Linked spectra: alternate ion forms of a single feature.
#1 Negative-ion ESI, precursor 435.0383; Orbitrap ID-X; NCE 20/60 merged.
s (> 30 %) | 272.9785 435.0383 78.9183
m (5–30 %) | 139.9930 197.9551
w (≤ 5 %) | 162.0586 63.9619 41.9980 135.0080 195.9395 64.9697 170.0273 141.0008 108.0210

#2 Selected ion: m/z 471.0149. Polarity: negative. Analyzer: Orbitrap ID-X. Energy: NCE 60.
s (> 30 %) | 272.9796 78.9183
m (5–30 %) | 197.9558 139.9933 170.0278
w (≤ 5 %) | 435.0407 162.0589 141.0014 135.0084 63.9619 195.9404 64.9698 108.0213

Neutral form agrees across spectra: 436.0456 from 435.0383 as [M-H]-; 436.0455 from 471.0149 as [M+Cl]-.
{"formula": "C19H21BrN2O3S", "fragments": "from the [M+Cl]- precursor, 197.9558 C7H5BrNO-, 170.0278 C7H8NO2S-, 162.0589 C6H12NO2S-, 141.0014 C6H5O2S-, 78.9183 Br-", "smiles": "CN(C1CCCC1)S(=O)(=O)c1ccc(C(=O)Nc2cccc(Br)c2)cc1"}
